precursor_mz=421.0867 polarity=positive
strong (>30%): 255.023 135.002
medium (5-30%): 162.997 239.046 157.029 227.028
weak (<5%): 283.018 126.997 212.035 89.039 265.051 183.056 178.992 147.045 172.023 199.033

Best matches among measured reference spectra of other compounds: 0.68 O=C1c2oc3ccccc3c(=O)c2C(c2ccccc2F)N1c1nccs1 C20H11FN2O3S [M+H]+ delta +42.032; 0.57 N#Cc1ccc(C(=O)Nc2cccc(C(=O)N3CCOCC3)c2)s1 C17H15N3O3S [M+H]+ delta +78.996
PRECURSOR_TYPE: [M+H]+
What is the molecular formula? C22H16N2O5S
Main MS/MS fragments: 255.023 C13H7N2O2S+, 227.028 C12H7N2OS+, 157.029 C10H5O2+
2D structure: CCOc1cc(C2c3c(oc4ccccc4c3=O)C(=O)N2c2nccs2)ccc1O
MS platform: Bruker timsTOF Pro 2
Energy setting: 60 eV
